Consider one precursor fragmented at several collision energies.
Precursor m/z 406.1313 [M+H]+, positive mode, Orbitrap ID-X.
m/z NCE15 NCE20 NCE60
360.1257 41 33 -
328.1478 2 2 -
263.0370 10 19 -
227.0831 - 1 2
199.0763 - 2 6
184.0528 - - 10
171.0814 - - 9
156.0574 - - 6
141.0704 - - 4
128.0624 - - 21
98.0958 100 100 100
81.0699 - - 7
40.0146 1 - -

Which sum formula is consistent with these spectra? C20H23NO6S. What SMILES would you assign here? COc1ccccc1Oc1ccc(S(=O)(=O)NC2(C(=O)O)CCCCC2)cc1.
